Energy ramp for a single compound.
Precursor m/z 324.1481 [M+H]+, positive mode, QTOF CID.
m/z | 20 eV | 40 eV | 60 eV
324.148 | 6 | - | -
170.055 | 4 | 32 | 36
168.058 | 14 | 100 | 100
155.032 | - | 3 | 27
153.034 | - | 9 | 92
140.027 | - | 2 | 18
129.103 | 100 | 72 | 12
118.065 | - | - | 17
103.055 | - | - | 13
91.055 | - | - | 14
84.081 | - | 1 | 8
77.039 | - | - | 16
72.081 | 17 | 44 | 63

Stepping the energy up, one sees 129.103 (C6H13N2O+) lose its lead to 168.058 (C9H11ClN+).
Fragments	168.058 C9H11ClN+, 140.027 C7H7ClN+, 129.103 C6H13N2O+, 118.065 C8H8N+, 103.055 C8H7+, 91.055 C7H7+, 77.039 C6H5+, 72.081 C4H10N+
Formula	C16H22ClN3O2
Smiles	CCc1ccc(NCC(=O)NCC(=O)N2CCCC2)cc1Cl
